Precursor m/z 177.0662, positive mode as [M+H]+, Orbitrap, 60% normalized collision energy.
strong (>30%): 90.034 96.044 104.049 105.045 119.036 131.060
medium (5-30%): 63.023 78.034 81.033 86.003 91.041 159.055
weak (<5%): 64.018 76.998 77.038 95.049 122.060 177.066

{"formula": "C9H8N2O2", "groups": "carboxylic acid; pyridine; imidazole", "smiles": "Cc1nc(C(=O)O)c2ccccn12"}
